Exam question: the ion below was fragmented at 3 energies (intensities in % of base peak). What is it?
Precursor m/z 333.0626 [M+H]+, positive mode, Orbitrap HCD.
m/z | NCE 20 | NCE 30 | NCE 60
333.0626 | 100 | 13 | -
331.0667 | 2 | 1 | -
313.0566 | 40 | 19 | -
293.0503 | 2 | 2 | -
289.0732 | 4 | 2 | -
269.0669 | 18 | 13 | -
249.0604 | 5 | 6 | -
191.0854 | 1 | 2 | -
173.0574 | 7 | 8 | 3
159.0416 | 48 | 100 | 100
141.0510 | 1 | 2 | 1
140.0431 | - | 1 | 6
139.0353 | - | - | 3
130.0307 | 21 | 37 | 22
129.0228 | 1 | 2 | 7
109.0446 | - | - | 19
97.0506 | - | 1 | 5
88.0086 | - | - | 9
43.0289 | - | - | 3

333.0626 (C12H12F3N4O2S+) is most intense at low collision energy but is overtaken by 159.0416 (C8H6F3+) at high collision energy.
{"fragments": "313.0566 C12H11F2N4O2S+, 269.0669 C11H11F2N4S+, 159.0416 C8H6F3+, 109.0446 C7H6F+", "formula": "C12H11F3N4O2S", "smiles": "COC(=O)Nc1nc(SCc2cccc(C(F)(F)F)c2)n[nH]1"}
